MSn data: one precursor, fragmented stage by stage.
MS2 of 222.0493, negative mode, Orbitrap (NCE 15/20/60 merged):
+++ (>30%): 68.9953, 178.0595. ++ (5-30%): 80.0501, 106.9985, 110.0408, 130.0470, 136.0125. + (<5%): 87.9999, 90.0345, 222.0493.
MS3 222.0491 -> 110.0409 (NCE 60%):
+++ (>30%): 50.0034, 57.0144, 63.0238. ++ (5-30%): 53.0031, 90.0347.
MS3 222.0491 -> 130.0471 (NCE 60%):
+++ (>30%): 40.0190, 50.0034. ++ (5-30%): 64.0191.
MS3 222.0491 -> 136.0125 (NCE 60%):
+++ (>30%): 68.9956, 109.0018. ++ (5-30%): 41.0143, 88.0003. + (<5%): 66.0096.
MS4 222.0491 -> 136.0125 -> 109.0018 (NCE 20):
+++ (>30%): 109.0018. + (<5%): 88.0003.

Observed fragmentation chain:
C7H7F3N3O2- -(C4H6O2)-> C3HF3N3- -(CHN)-> C2F3N2-
ADDUCT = [M-H]-
FORMULA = C7H8F3N3O2
SMILES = CC(C)n1nnc(C(=O)O)c1C(F)(F)F
